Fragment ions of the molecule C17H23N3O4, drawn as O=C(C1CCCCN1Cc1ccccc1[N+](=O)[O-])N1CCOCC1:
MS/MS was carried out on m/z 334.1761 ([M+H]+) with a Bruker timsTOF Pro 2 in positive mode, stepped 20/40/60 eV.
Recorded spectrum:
78.047[25] C6H6+
84.081[12] C5H10N+
136.040[45] C7H6NO2+
219.113[100] C12H15N2O2+
334.177[25] C17H24N3O4+
